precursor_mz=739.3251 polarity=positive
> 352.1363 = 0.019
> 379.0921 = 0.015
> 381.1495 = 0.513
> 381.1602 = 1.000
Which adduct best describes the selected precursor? [2M+Na]+. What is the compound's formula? C23H22N2O2. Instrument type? Bruker timsTOF Pro 2. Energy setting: 20 eV. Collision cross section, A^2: 280.3.
